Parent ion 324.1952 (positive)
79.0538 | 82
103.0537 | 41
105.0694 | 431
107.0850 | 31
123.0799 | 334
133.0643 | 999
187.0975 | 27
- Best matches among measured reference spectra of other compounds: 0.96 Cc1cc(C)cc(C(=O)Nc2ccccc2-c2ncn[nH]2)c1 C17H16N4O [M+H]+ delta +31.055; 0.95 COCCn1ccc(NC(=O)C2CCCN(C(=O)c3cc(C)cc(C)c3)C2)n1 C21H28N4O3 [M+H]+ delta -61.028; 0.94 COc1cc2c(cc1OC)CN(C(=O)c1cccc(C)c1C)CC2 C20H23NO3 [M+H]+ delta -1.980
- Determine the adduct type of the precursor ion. [M+H]+
- Possible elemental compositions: C21H25NO2 (-1.9 ppm), C12H27FN5O2P (-2.2 ppm), C14H22FN7O (+2.9 ppm), C16H28F3NS (-4.7 ppm); 13 CHNOPSFCl formulas within 5 ppm
- Candidate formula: C21H25NO2
- Proposed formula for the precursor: C21H26NO2+
- double_bond_equivalents: 10
- What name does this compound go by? 3,5-dimethyl-N-[(4-phenyloxan-4-yl)methyl]benzamide
- Can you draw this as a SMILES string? Cc1cc(C)cc(C(=O)NCC2(c3ccccc3)CCOCC2)c1
- Instrument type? Orbitrap ID-X
- Collision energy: NCE 60
